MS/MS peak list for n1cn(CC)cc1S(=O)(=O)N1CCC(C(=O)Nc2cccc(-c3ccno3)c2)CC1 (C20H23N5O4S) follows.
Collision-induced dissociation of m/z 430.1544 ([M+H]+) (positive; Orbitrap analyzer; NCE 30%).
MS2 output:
97.076 (66) C5H9N2+
143.027 (52) C5H7N2OS+
145.042 (136) C5H9N2OS+
176.049 (53) C5H10N3O2S+
188.048 (282) C6H10N3O2S+
242.096 (1000) C10H16N3O2S+
270.090 (905) C11H16N3O3S+
430.155 (98) C20H24N5O4S+
